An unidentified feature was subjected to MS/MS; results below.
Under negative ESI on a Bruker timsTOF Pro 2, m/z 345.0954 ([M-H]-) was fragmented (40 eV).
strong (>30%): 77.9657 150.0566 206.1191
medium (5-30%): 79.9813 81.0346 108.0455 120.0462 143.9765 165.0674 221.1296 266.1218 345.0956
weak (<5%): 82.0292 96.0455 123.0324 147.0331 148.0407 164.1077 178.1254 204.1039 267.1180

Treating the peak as [M-H]- leaves a neutral of 345.0954 + 1.0073 = 346.1027 Da.
Mass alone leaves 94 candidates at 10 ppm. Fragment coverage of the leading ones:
C13H20FN4O2PS -0.5 ppm, 100%
C12H16F2N6O2S +0.9 ppm, 100%
C14H22N2O4S2 +1.7 ppm, 100%
C15H21ClFN2O2P +3.9 ppm, 100%
Candidate C14H22N2O4S2 preferred (+1.7 ppm, RDBE 5); candidates such as C12H16F2N6O2S achieve the same coverage only with more heteroatom kinds.
Key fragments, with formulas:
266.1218 C14H20NO2S-, loss of HNO2S
206.1191 C12H16NO2-, loss of C2H5NO2S2
150.0566 C8H8NO2-, loss of C6H13NO2S2
143.9765 C4H2NO3S-, loss of C10H19NOS
120.0462 C7H6NO-, loss of C7H15NO3S2
108.0455 C6H6NO-, loss of C8H15NO3S2
81.0346 C5H5O-, loss of C9H16N2O3S2
79.9813 H2NO2S-, loss of C14H19NO2S
77.9657 NO2S-, loss of C14H21NO2S
Observed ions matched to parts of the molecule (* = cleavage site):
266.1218 *c1cc(C(=O)N2CCSC(CC)(CC)C2)c(C)o1
143.9765 *c1cc(S(N)(=O)=O)oc1*
81.0346 *c1cc(*)c(C)o1
79.9813 *S(N)(=O)=O
Pretty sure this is 4-(2,2-diethylthiomorpholine-4-carbonyl)-5-methylfuran-2-sulfonamide, C14H22N2O4S2, SMILES CCC1(CC)CN(C(=O)c2cc(S(N)(=O)=O)oc2C)CCS1.
Remember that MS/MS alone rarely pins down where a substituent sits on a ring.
